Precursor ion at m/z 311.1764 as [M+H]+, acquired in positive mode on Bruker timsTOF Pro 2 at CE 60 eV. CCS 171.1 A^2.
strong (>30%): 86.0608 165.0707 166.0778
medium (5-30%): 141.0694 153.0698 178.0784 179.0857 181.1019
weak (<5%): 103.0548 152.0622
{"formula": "C19H22N2O2", "smiles": "O=C(NCCc1ccc(-c2ccccc2)cc1)C1COCCN1"}
